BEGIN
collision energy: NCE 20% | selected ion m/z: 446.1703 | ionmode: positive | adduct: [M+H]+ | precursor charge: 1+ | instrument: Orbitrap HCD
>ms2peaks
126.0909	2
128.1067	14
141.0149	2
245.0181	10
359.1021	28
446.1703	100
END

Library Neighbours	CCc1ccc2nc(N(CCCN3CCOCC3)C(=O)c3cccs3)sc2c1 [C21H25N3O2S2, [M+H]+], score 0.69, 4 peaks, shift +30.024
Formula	C23H25F2N3O2S
Neutral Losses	C4H9NO (morpholine) to 359.1021
Smiles	Cc1ccc(C)c2sc(N(CCCN3CCOCC3)C(=O)c3ccc(F)cc3F)nc12
